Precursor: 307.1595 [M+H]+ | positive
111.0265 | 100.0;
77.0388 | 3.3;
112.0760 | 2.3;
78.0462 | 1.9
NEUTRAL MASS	306.1514
FORMULA	C15H22N4OS
GROUPS	tertiary amine; piperidine; thiophene
SMILES	Cc1ccc(CN2CCC(c3nc(N(C)C)no3)CC2)s1
INSTRUMENT	Bruker timsTOF Pro 2
COLLISION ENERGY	40 eV
CCS	171.4
